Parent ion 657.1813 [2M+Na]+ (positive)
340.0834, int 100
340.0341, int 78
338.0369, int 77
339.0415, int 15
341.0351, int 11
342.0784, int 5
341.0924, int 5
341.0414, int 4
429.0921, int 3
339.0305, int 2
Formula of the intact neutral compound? C14H15N5O2S. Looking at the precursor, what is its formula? C28H30N10NaO4S2+. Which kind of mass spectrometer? Bruker timsTOF Pro 2. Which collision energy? 20 eV. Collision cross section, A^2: 236.4.
